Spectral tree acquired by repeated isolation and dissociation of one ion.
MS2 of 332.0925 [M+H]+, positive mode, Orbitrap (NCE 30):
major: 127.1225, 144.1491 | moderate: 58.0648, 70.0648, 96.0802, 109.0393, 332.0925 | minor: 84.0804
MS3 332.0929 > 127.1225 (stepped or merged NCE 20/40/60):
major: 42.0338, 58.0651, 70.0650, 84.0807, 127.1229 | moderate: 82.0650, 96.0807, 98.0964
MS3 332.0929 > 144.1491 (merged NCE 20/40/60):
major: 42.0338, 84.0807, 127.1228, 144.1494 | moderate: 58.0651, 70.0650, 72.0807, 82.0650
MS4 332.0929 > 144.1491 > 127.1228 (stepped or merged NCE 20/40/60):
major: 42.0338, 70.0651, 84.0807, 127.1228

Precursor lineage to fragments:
C14H20Cl2N3O2+ -(C7H5Cl2NO2)-> C7H15N2+
C14H20Cl2N3O2+ -(C7H2Cl2O2)-> C7H18N3+ -(H3N)-> C7H15N2+
- Give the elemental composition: C14H19Cl2N3O2
- Structure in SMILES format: CN1CCN(C)C(CNC(=O)c2c(O)cc(Cl)cc2Cl)C1
